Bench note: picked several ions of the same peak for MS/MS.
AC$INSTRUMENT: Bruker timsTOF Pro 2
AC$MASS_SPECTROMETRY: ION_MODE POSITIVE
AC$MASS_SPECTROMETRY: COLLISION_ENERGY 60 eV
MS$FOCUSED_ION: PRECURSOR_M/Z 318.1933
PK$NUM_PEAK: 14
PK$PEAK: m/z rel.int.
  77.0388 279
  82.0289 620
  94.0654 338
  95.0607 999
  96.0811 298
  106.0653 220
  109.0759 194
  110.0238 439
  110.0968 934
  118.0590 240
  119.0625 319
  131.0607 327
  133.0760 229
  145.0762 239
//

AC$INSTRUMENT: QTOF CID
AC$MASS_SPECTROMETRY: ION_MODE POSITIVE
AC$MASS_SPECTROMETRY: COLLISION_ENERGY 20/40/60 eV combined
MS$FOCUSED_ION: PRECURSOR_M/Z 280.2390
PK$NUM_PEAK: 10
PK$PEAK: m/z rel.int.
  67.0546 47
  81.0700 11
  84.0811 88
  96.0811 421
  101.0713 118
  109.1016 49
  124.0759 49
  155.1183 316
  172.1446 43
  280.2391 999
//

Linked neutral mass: 279.2301 from 318.1933 as [M+K]+, 279.2317 from 280.2390 as [M+H]+
{"formula": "C16H29N3O", "fragments": "from the [M+K]+ precursor, 110.0968 C7H12N+, 110.0238 C3H7KN2+, 95.0607 C5H7N2+, 94.0654 C6H8N+, 82.0289 C4H4NO+", "smiles": "CNC(=O)CN1CCC(NC2CCC3CCC2C3)CC1"}
